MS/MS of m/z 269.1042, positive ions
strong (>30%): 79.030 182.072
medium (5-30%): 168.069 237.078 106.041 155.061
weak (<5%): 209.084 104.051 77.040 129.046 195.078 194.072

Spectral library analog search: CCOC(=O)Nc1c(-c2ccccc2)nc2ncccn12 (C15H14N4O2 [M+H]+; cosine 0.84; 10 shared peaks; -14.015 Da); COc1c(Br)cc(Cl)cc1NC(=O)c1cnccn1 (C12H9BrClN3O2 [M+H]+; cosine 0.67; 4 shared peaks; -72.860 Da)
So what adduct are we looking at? [M+H]+
Mass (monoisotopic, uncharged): 268.0960
What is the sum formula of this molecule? C14H12N4O2
Report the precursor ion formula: C14H13N4O2+
SMILES: COC(=O)Nc1c(-c2ccccc2)nc2ncccn12
Assigned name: methyl N-{2-phenylimidazo[1,2-a]pyrimidin-3-yl}carbamate
Instrument: Bruker timsTOF Pro 2
Collision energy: 60 eV
Collision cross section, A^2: 158.2
